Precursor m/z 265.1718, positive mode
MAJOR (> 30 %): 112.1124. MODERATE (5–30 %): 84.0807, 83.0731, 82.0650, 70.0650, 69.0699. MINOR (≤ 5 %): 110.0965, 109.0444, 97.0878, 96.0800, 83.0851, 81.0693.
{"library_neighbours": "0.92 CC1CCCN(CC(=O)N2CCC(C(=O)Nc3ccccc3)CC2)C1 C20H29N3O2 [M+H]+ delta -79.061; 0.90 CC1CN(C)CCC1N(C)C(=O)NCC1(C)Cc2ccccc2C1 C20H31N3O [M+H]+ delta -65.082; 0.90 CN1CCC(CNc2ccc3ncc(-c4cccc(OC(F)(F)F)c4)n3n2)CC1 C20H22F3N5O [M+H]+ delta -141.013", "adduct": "[M+H]+", "formula": "C15H21FN2O", "fragments": "112.1124 C7H14N+; 84.0807 C5H10N+; 83.0731 C5H9N+; 82.0650 C5H8N+; 69.0699 C5H9+", "smiles": "Cc1ccc(F)cc1NC(=O)CN1CCCC(C)C1", "name": "N-(5-fluoro-2-methylphenyl)-2-(3-methylpiperidin-1-yl)acetamide", "instrument": "Bruker timsTOF Pro 2", "collision_energy": "60 eV", "ccs": "164.7"}
